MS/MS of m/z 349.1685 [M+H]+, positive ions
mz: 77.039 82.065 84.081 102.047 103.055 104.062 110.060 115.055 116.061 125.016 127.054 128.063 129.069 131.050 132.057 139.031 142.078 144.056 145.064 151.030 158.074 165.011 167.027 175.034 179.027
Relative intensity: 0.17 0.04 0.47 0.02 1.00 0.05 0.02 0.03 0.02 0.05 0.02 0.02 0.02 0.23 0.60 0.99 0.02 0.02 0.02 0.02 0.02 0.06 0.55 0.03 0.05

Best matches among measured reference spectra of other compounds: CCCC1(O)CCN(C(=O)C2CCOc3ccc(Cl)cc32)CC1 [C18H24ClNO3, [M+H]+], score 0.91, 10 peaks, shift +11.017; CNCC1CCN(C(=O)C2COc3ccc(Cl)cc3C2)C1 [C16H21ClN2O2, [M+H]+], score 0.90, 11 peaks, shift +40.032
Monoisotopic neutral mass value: 348.1605
Possible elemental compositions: C12H24F4N4OS (+1.5 ppm), C19H25ClN2O2 (+2.2 ppm), C9H23ClF2N8O2 (+3.4 ppm), C12H24N6O4S (+9.3 ppm), C10H26F2N6OS2 (+10.0 ppm); 59 CHNOPSFCl formulas within 10 ppm
Formula: C19H25ClN2O2
Ion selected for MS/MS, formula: C19H26ClN2O2+
Predicted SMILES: O=C(C1COc2ccc(Cl)cc2C1)N1CCC(NCC2CC2)CC1
Instrument: Bruker timsTOF Pro 2
Energy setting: 60 eV
Collision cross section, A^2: 177.3
